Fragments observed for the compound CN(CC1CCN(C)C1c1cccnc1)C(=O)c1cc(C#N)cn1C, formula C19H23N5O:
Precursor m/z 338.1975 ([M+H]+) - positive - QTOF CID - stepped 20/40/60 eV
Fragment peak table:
(78.0342 87) "C5H4N+", (80.0502 78) "C5H6N+", (82.0655 22) "C5H8N+", (96.0816 212) "C6H10N+", (105.0452 118) "C6H5N2+", (117.0581 36) "C8H7N+", (118.0665 26) "C8H8N+", (119.0613 123) "C7H7N2+", (132.0819 47) "C9H10N+", (133.0405 999) "C7H5N2O+", (144.0815 34) "C10H10N+", (175.1243 119) "C11H15N2+", (176.0828 50) "C9H10N3O+", (295.1544 67), (338.1979 601) "C19H24N5O+"
